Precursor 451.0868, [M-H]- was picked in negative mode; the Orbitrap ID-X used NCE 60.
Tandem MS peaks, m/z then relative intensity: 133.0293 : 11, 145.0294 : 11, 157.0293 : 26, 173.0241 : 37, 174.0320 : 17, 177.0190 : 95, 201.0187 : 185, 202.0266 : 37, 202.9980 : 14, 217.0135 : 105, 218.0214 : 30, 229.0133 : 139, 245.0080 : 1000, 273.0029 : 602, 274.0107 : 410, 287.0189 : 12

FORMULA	C20H20O12
CLASS	1-benzopyrans
SMILES	COc1c(OC2OC(CO)C(O)C(O)C2O)cc(O)c2c(=O)c3c(O)ccc(O)c3oc12
